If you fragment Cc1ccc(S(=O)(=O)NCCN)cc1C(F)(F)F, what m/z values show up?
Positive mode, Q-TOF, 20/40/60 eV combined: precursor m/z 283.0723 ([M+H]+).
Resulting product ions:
Big peaks (above 30% of base peak):
109.046	159.042 [C8H6F3+]	266.046 [C10H11F3NO2S+]	283.073 [C10H14F3N2O2S+]
Mid-size peaks (5-30%):
83.029	99.024	119.030	139.036	187.048	207.009 [C8H6F3OS+]	223.004 [C8H6F3O2S+]
Small peaks (below 5%):
147.036	175.087
